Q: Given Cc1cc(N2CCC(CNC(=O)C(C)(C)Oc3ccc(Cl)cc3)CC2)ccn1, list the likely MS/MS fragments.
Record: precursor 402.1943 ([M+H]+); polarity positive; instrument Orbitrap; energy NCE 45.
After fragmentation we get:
121.076 : 15.3%
134.083 : 4.6%
135.091 : 7.1%
136.099 : 7.0%
175.123 : 100.0%
189.138 : 27.3%
204.149 : 29.9%
216.149 : 11.2%
232.144 : 4.8%
274.192 : 20.2%
275.199 : 11.4%
402.195 : 6.6%
